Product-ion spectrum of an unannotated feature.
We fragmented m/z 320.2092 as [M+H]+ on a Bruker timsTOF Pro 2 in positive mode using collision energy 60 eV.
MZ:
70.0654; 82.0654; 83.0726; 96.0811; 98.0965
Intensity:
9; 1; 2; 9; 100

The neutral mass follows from [M+H]+ as 320.2092 - 1.0073 = 319.2019 Da.
formula_candidates=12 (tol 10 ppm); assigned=C16H25N5O2; error=+3.4 ppm; rdbe=7
Fragment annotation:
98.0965 C6H12N+, loss of C10H14N4O2
96.0811 C6H10N+, loss of C10H16N4O2
70.0654 C4H8N+, loss of C12H18N4O2
For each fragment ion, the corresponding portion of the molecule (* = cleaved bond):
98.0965 *C1CCCN(C)C1
96.0811 *C1CCCN(C)C1
Taken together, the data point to COc1cnc(C(=O)N2CCN(C3CCCN(C)C3)CC2)nc1 (C16H25N5O2).
